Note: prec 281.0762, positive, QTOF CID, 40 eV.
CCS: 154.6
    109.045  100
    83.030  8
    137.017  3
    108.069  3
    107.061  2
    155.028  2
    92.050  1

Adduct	[M+H]+
Formula	C13H13FN2O2S
Diagnostic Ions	109.045 = fluorobenzyl
Smiles	c1cc(F)cc(CS(=O)(=O)Nc2ncccc2C)c1
